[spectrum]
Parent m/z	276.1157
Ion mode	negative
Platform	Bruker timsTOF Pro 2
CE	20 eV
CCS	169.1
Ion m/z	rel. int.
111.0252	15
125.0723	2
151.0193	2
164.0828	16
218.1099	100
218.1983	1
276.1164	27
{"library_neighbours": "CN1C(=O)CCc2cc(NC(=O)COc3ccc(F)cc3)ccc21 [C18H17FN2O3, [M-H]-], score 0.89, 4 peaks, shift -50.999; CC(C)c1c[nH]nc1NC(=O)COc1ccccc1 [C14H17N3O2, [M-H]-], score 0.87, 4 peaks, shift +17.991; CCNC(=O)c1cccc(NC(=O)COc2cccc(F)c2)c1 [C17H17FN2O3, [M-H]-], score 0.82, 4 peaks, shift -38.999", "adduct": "[M-H]-", "neutral_mass": "277.1227", "formula": "C14H16FN3O2", "precursor_ion": "C14H15FN3O2-", "fragments": "218.1099 C12H13FN3-; 164.0828 C8H10N3O-; 111.0252 C6H4FO-", "rdbe": "8", "smiles": "CC(C)c1cc(NC(=O)COc2ccc(F)cc2)[nH]n1", "name": "2-(4-fluorophenoxy)-N-[3-(propan-2-yl)-1H-pyrazol-5-yl]acetamide"}
